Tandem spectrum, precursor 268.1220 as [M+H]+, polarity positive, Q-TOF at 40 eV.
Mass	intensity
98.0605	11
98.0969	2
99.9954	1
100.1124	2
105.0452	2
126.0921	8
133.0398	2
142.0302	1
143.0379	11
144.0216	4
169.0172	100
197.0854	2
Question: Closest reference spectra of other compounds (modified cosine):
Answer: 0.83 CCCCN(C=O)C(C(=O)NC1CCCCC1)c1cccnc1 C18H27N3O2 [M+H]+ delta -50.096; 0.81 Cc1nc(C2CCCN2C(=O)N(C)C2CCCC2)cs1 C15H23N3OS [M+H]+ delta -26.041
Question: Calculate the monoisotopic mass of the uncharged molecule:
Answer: 267.1138
Question: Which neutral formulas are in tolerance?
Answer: C13H18ClN3O (+3.3 ppm), C11H14FN5O2 (+5.9 ppm), C9H22N3O2PS (-8.7 ppm); 17 CHNOPSFCl formulas within 10 ppm
Question: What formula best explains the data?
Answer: C13H18ClN3O
Question: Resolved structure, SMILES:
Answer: C=C(C)CN(CC)C(=O)Nc1ccnc(C)c1Cl
